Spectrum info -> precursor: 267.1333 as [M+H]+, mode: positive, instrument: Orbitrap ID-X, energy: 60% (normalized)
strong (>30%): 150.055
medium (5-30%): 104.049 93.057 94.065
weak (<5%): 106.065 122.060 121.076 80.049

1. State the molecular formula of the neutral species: C13H18N2O4
2. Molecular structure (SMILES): OC(=O)C(Cc1ccncc1)NC(=O)OC(C)(C)C
